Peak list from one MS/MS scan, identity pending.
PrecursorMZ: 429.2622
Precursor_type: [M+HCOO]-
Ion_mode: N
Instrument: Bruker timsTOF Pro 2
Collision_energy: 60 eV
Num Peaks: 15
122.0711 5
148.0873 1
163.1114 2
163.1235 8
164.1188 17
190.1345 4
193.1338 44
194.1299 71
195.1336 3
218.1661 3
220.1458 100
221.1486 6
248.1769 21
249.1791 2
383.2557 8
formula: C21H32N6O
groups: methoxy; aniline nitrogen; piperidine; pyrimidine
smiles: CCc1cc(N2CCC(Nc3cc(COC)nc(C(C)(C)C)n3)CC2)ncn1
